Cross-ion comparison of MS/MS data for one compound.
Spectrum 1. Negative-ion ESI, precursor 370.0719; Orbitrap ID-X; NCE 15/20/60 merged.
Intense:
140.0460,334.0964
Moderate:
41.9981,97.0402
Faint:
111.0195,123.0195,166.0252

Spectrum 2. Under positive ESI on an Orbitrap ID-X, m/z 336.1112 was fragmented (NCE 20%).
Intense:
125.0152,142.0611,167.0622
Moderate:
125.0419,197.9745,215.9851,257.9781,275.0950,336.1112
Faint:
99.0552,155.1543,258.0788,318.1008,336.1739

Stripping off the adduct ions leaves 335.1025 from 370.0719 as [M+Cl]-, 335.1039 from 336.1112 as [M+H]+.
Deduce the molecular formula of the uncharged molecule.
C16H18ClN3O3
Main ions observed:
from the [M+Cl]- precursor, 334.0964 C16H17ClN3O3-; 140.0460 C5H6N3O2-; 123.0195 C5H3N2O2-; 97.0402 C4H5N2O-; 41.9981 CNO-
Give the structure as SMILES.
CCCC(C(=O)NCc1cc(=O)[nH]c(=O)[nH]1)c1ccc(Cl)cc1
